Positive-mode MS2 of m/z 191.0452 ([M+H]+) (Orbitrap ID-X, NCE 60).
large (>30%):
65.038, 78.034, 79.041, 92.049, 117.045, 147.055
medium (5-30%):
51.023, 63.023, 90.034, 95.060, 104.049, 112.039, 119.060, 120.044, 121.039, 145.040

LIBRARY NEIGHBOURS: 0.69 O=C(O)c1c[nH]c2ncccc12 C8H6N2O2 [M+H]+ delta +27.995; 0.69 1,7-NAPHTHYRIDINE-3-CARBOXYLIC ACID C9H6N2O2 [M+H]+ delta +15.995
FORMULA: C9H6N2O3
FRAGMENTS: 147.055 C8H7N2O+; 119.060 C7H7N2+; 117.045 C7H5N2+
NAME: 4-HYDROXY-1,6-NAPHTHYRIDINE-3-CARBOXYLIC ACID
SMILES: O=C(O)c1c[nH]c2ccncc2c1=O
